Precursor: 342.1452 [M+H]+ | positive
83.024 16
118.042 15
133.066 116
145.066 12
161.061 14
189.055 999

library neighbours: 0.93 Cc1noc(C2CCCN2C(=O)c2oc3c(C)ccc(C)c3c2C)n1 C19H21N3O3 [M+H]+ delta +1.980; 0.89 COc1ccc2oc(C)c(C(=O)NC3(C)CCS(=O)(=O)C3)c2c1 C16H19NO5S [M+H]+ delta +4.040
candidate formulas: C18H19N3O4 (+1.1 ppm), C16H24FN3S2 (-4.8 ppm), C11H16FN9O3 (+5.6 ppm), C18H19F4NO (-6.9 ppm), C15H23N3O4S (-8.8 ppm); 56 CHNOPSFCl formulas within 10 ppm
formula: C18H19N3O4
fragments: 189.055 C11H9O3+; 133.066 C9H9O+
smiles: n1c(C)noc1C1CCCN1C(=O)c1oc2ccc(OC)cc2c1C
instrument: Bruker timsTOF Pro 2
collision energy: 40 eV
ccs: 181.1
